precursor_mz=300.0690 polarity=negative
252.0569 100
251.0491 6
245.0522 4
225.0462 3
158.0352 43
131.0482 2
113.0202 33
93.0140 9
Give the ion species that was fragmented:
[M-H]-
Which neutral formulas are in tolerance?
C8H19N3O5S2 (-1.1 ppm), C14H17F2NS2 (-2.6 ppm), C10H20ClNO5S (+4.0 ppm), C14H9F2N5O (-4.1 ppm); 24 CHNOPSFCl formulas within 5 ppm
Proposed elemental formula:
C14H9F2N5O
Composition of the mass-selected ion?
C14H8F2N5O-
What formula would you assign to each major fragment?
113.0202 C6H3F2-; 93.0140 C6H2F-
Loss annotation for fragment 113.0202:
C8H5N5O
Substructure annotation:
amide, benzene ring, aryl fluoride
Which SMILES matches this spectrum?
O=C(Nc1ccc(-n2cnnn2)cc1)c1ccc(F)cc1F
Instrument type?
Orbitrap ID-X
Which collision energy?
NCE 30%
